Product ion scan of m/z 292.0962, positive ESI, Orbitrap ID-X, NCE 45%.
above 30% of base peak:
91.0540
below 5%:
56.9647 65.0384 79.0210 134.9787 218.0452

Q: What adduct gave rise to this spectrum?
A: [M+H-H2O]+
Q: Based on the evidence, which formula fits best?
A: C18H15NO4
Q: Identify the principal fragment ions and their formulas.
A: 91.0540 C7H7+
Q: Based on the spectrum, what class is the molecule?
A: Phenylpropanoids and polyketides > Coumarins and derivatives
Q: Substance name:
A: 7ACC2
Q: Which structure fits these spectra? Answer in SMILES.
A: c1(=O)oc2cc(N(C)Cc3ccccc3)ccc2cc1C(=O)O
